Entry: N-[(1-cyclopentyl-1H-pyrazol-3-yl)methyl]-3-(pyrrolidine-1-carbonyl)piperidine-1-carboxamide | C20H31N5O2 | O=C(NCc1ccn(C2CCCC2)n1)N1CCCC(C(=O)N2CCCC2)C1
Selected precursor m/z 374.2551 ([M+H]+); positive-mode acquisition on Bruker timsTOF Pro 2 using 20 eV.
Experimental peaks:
strong (>30%): 183.1497 [C10H19N2O+]
medium (5-30%): 192.1137 [C10H14N3O+] 209.1287 [C11H17N2O2+] 374.2553 [C20H32N5O2+]
weak (<5%): 149.1077 [C9H13N2+]
CCS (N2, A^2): 194.1
